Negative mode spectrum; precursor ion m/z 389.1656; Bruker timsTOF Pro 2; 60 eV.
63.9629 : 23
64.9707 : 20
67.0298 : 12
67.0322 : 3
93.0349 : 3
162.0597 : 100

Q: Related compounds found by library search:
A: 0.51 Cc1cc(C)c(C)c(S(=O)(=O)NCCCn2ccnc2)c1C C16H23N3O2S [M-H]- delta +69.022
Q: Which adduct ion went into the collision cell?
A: [M-H]-
Q: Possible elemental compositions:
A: C20H32Cl2O3 (+0.1 ppm), C17H20F2N8O (+0.2 ppm), C19H26N4O3S (+0.8 ppm), C14H23F5N4O3 (+9.9 ppm); 106 CHNOPSFCl formulas within 10 ppm
Q: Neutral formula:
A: C19H26N4O3S
Q: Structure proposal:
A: O=C(NCCCn1ccnc1)c1cccc(S(=O)(=O)N2CCCCCC2)c1
Q: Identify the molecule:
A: 3-(azepane-1-sulfonyl)-N-[3-(1H-imidazol-1-yl)propyl]benzamide
